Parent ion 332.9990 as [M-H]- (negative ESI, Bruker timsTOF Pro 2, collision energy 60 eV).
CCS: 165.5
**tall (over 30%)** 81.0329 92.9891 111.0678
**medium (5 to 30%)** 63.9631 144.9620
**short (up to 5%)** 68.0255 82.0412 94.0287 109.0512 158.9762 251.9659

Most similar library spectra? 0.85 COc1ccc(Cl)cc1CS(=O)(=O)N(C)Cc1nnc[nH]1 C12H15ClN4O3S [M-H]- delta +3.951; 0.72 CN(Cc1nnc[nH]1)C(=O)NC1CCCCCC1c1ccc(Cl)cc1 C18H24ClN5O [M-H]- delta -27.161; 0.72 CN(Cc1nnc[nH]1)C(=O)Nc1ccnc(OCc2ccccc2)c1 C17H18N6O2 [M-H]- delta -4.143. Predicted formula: C11H12Cl2N4O2S. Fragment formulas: 251.9659 C8H8Cl2NO2S-; 144.9620 C6H3Cl2-; 111.0678 C4H7N4-; 92.9891 CH3NO2S-; 63.9631 O2S-. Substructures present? sulfonamide; benzene ring; aryl chloride. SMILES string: CN(Cc1nnc[nH]1)S(=O)(=O)Cc1ccc(Cl)c(Cl)c1. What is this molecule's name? 1-(3,4-dichlorophenyl)-N-methyl-N-[(4H-1,2,4-triazol-3-yl)methyl]methanesulfonamide.
